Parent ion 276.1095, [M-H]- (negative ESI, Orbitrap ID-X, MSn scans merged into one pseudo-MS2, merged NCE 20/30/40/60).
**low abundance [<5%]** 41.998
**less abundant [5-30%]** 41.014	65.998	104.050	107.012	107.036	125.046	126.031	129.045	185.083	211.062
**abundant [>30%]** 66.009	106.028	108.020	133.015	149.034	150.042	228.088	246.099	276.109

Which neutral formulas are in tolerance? C7H16ClN9O (+0.5 ppm), C10H17F2N5S (-1.8 ppm), C11H19NO7 (+2.3 ppm), C12H15N5O3 (-2.6 ppm); 9 CHNOPSFCl formulas within 5 ppm. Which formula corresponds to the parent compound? C12H15N5O3. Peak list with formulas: 246.099 C11H12N5O2-, 228.088 C11H10N5O-, 211.062 C11H7N4O-, 150.042 C5H4N5O-, 149.034 C5H3N5O-, 133.015 C5HN4O-, 107.036 C4H3N4-, 106.028 C4H2N4-. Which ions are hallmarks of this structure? 41.998 = cyanate. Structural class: Nucleosides, nucleotides, and analogues / Nucleoside and nucleotide analogues. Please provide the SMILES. C=C1C(CO)C(O)CC1n1cnc2c(=O)nc(N)[nH]c21. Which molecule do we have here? Entecavir.
